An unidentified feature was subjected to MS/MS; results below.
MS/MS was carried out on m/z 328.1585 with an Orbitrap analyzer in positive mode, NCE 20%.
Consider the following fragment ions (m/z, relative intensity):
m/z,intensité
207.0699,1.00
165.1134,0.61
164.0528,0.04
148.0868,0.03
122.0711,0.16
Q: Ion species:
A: [M+H]+
Q: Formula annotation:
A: C17H21N5S
Q: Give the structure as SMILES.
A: c1ccnc(N2CCN(C(=S)Nc3cc(C)cc(C)c3)CC2)n1
